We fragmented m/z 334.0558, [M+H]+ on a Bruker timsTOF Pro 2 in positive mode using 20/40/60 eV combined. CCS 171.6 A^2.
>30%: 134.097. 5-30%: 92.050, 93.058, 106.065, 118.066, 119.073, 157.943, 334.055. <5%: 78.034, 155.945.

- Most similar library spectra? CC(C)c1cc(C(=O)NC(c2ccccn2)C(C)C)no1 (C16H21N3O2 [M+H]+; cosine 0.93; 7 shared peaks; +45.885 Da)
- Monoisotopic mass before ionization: 333.0477
- Proposed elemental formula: C15H16BrN3O
- Canonical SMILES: CC(C)C(NC(=O)c1cncc(Br)c1)c1ccccn1
